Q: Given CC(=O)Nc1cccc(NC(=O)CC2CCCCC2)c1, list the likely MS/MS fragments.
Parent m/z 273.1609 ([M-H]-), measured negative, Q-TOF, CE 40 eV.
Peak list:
strong (>30%): 107.061 149.073
medium (5-30%): 231.150 273.161
CCS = 183.7
